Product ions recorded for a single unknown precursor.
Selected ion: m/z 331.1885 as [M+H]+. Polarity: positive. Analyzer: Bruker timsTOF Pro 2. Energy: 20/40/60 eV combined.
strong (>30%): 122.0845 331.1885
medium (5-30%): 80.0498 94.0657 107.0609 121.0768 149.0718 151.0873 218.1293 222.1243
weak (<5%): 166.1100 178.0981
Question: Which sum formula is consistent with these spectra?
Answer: C16H22N6O2
Question: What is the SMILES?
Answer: c1(N(C)C)cc(C(=O)N2CC(OC)C(c3cn(C)nn3)C2)ccn1
